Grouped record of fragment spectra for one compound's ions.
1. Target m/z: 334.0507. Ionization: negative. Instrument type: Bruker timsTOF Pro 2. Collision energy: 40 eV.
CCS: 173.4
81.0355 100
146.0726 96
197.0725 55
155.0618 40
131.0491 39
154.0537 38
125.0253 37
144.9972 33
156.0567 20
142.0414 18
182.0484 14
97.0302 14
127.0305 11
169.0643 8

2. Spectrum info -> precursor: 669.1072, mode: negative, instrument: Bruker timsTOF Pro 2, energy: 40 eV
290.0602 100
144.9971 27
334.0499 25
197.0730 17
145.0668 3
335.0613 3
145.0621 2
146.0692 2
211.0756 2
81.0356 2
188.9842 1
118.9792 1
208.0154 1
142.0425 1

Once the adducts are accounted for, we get 335.0580 from 334.0507 as [M-H]-, 335.0572 from 669.1072 as [2M-H]-.
MolecularFormula: C14H13N3O5S. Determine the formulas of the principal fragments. from the [M-H]- precursor, 146.0726 C8H8N3-, 144.9972 C5H5O3S-, 125.0253 C6H5O3-, 97.0302 C5H5O2-, 81.0355 C5H5O-. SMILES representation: CNc1ccc(C#N)cc1NS(=O)(=O)c1cc(C(=O)O)oc1C.
